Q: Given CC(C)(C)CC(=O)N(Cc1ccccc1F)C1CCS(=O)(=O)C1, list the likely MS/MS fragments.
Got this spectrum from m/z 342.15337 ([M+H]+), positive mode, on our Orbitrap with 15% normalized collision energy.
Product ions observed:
+++ (above 30% of base peak): 99.08036 [C6H11O+], 244.08044 [C11H15FNO2S+]
++ (5-30%): 57.06982 [C4H9+], 71.08543 [C5H11+], 109.04505 [C7H6F+], 342.15350 [C17H25FNO3S+]
